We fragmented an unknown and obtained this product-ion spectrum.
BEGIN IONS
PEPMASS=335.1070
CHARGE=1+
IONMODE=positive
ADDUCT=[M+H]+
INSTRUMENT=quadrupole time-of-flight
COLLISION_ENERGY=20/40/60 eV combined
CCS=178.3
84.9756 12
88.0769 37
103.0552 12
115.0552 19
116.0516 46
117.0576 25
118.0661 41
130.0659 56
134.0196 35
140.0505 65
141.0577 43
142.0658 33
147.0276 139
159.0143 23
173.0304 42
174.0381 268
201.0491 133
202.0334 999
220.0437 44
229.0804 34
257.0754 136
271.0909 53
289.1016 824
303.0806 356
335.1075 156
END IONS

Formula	C16H18N2O4S
Groups	carboxylic acid; amide; methoxy; benzene ring; thiazole
Name	3-methoxy-2-methyl-2-{[2-(2-methylphenyl)-1,3-thiazol-4-yl]formamido}propanoic acid
Smiles	COCC(C)(NC(=O)c1csc(-c2ccccc2C)n1)C(=O)O
